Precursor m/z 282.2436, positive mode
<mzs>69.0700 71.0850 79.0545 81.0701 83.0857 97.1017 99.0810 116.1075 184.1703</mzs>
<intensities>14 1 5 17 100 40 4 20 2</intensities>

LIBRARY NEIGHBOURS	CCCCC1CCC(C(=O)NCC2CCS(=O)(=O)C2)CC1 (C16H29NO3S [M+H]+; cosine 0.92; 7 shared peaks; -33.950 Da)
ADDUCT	[M+H]+
NEUTRAL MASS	281.2355
CANDIDATE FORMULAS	C17H31NO2 (+3.0 ppm), C10H28FN7O (+8.5 ppm), C12H29F2N5 (-9.9 ppm)
FORMULA	C17H31NO2
FRAGMENTS	116.1075 C6H14NO+; 97.1017 C7H13+; 83.0857 C6H11+; 81.0701 C6H9+; 69.0700 C5H9+
SMILES	CCCCC1CCC(C(=O)NCC2CCCOC2)CC1
INSTRUMENT	Bruker timsTOF Pro 2
COLLISION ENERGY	40 eV
CCS	177.8
